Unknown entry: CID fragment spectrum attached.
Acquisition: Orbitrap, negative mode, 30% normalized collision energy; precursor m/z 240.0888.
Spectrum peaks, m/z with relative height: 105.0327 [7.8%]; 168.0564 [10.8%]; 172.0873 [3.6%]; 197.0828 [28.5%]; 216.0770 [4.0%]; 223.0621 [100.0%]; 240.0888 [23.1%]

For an [M-H]- ion, the uncharged species has mass 240.0888 + 1.0073 = 241.0961 Da.
Mass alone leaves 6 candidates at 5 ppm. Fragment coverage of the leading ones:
C8H16FNO6 -0.4 ppm, 83%
C12H19NS2 +0.8 ppm, 65%
C12H11N5O -1.2 ppm, 97%
C9H20FNOS2 -4.0 ppm, 83%
C7H11F4N5 +4.2 ppm, 7%
Only C12H11N5O explains m/z 105.0327, assigning it to C5H3N3-; C8H16FNO6 does not.
Assigned: C12H11N5O; ppm error -1.2; rings + double bonds 10.
Formulas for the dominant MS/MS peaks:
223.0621 C12H7N4O-, loss of ammonia (H3N)
197.0828 C11H9N4-, loss of CHNO
105.0327 C5H3N3-, loss of C7H7N2O
Annotated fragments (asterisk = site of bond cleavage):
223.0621 *c1nc(=O)c2[nH]cc(Cc3cccnc3)c2[nH]1
Solution: 2-amino-7-(pyridin-3-ylmethyl)-1,5-dihydropyrrolo[3,2-d]pyrimidin-4-one (C12H11N5O), SMILES Nc1nc(=O)c2[nH]cc(Cc3cccnc3)c2[nH]1.
Name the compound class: Organoheterocyclic compounds / Pyrrolopyrimidines
